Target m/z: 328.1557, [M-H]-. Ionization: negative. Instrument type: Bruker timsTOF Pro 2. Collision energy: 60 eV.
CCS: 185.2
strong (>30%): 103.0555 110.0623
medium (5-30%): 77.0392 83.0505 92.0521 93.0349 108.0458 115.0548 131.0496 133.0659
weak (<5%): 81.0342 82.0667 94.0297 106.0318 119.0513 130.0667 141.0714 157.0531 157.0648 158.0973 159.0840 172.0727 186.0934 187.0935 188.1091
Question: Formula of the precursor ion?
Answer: C19H22NO4-
Question: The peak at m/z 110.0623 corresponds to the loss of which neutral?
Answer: C13H14O3
Question: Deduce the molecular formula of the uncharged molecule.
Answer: C19H23NO4
Question: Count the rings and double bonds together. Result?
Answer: 9
Question: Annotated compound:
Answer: rac-5-{[(3R,4R)-3-(hydroxymethyl)-4-phenylpiperidin-1-yl]methyl}-3-methylfuran-2-carboxylic acid
Question: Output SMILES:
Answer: Cc1cc(CN2CCC(c3ccccc3)C(CO)C2)oc1C(=O)O
